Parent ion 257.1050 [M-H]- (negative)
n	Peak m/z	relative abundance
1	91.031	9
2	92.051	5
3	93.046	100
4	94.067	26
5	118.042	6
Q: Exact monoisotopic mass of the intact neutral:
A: 258.1117
Q: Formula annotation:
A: C13H14N4O2
Q: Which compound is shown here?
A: 6-(2,5-dimethyl-1H-pyrrole-3-amido)pyridine-2-carboxamide
Q: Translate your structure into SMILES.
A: Cc1cc(C(=O)Nc2cccc(C(N)=O)n2)c(C)[nH]1
Q: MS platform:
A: Bruker timsTOF Pro 2
Q: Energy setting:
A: 60 eV
Q: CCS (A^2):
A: 163.7
